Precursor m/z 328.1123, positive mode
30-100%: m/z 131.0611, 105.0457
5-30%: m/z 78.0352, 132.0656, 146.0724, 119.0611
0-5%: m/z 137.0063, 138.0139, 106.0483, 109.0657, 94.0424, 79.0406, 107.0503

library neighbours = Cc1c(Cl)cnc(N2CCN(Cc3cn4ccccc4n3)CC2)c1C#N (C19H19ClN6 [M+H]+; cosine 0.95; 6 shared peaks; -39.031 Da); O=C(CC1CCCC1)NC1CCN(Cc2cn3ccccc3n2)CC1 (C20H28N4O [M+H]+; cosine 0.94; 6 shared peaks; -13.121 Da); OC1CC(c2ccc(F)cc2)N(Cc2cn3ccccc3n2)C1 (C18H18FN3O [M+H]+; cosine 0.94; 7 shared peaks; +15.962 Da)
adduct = [M+H]+
formula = C17H17N3O2S
fragments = 146.0724 C8H8N3+; 131.0611 C8H7N2+; 119.0611 C7H7N2+
smiles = COc1cccc(SCC(=O)NCc2cn3ccccc3n2)c1
instrument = Bruker timsTOF Pro 2
collision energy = 60 eV
ccs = 169.0
